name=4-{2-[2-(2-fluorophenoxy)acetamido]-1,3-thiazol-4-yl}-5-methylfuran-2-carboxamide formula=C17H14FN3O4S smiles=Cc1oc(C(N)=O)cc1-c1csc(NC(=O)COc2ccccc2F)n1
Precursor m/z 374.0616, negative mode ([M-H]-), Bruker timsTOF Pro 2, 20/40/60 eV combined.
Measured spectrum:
91.0188 52
111.0252 999
117.0461 27
135.0364 67
145.0408 22
150.0251 29
180.0127 35
221.0260 29
222.0338 33
223.0185 111
316.0573 307
326.0609 260
354.0562 63
374.0621 827
Ion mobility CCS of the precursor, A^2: 193.7
